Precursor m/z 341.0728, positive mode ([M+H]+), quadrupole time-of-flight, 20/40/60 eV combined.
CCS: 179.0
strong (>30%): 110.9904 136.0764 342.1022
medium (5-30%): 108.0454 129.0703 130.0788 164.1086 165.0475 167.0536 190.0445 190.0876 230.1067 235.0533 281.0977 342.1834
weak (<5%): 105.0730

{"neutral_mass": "340.0648", "formula": "C15H17ClN2O3S", "smiles": "C1CC(c2ccc(Cl)cc2)N(S(=O)(=O)Cc2nocc2C)C1"}
